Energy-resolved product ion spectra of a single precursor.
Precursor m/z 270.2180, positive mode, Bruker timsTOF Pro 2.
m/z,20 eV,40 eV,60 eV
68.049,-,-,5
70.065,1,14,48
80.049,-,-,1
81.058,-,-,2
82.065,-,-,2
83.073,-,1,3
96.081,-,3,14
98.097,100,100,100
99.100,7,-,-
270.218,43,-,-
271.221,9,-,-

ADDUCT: [M+H]+
FORMULA: C14H27N3O2
SMILES: CN1CCCC(N2CCN(C(=O)C(C)(C)O)CC2)C1
